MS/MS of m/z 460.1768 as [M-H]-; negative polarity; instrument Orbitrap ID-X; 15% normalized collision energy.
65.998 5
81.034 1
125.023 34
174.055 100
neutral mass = 461.1838
formula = C27H27NO6
fragments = 65.998 C3NO-
groups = ester, benzene ring
smiles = CCCCOc1ccccc1C1C(C(=O)OCc2ccccc2)=C(N)Oc2cc(C)oc(=O)c21
